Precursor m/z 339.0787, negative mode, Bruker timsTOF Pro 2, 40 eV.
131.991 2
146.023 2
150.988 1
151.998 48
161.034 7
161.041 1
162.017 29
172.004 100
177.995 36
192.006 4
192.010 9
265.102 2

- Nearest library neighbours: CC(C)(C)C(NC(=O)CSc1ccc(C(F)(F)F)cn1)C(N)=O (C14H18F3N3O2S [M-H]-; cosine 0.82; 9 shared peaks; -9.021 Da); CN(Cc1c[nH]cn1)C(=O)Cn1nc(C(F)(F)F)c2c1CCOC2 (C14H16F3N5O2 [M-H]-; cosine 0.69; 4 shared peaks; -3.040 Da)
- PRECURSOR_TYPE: [M-H]-
- Neutral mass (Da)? 340.0857
- Possible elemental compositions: C9H15F2N6O4P (-0.2 ppm), C16H15F3N2OS (+0.8 ppm), C12H19Cl2FN4O2 (-2.7 ppm), C12H22FN2O2PS2 (+4.5 ppm), C18H13F5O (-7.9 ppm); 102 CHNOPSFCl formulas within 10 ppm
- Molecular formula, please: C16H15F3N2OS
- Give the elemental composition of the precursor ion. C16H14F3N2OS-
- Write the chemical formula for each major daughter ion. 192.010 C7H5F3NS-; 177.995 C6H3F3NS-; 172.004 C7H4F2NS-; 151.998 C7H3FNS-
- SMILES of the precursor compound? O=C(CSc1ccc(C(F)(F)F)cn1)NCCc1ccccc1
- State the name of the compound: N-(2-phenylethyl)-2-{[5-(trifluoromethyl)pyridin-2-yl]sulfanyl}acetamide
